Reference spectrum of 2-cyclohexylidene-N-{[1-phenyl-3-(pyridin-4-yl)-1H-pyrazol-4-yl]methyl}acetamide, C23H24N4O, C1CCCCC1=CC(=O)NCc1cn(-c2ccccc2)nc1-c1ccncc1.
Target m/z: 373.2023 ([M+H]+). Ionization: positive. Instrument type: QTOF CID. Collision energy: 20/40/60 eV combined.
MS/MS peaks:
93.057 | 40 (C6H7N+)
104.050 | 59 (C7H6N+)
117.058 | 75 (C8H7N+)
123.081 | 85 (C8H11O+)
131.061 | 85
142.053 | 41 (C9H6N2+)
156.056 | 22 (C9H6N3+)
157.064 | 64
178.078 | 24
204.081 | 37
205.085 | 31
206.086 | 53
207.091 | 42
217.077 | 34 (C15H9N2+)
218.083 | 27 (C15H10N2+)
222.103 | 296 (C14H12N3+)
232.087 | 33 (C15H10N3+)
233.095 | 85
234.103 | 999 (C15H12N3+)
373.203 | 713 (C23H25N4O+)
CCS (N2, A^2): 204.3
